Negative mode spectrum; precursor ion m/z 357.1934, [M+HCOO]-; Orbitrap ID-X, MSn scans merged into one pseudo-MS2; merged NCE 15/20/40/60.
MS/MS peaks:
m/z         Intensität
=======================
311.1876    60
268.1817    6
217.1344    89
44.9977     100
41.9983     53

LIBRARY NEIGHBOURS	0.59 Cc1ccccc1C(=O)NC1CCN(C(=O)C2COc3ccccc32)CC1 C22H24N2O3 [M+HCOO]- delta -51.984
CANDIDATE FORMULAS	C18H24N4O (+0.6 ppm), C14H29FO6 (+1.2 ppm), C13H24F4N4 (+4.8 ppm), C17H28O5 (+4.9 ppm); 10 CHNOPSFCl formulas within 5 ppm
FORMULA	C18H24N4O
DIAGNOSTIC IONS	41.9983 = cyanate
SMILES	Cc1[nH]ncc1CNC(=O)NC1CCC(c2ccccc2)CC1
